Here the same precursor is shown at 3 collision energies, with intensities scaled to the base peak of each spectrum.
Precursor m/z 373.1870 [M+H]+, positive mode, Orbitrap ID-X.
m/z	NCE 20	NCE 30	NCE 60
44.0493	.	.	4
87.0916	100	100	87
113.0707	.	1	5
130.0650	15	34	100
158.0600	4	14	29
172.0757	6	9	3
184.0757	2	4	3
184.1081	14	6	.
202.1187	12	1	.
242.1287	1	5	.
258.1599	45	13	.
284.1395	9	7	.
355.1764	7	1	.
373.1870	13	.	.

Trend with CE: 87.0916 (C4H11N2+) dominant early, 130.0650 (C9H8N+) dominant late.
- MolecularFormula: C19H24N4O4
- Proposed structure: O=C(O)CCNC(=O)N1CCN(C(=O)CCc2c[nH]c3ccccc23)CC1
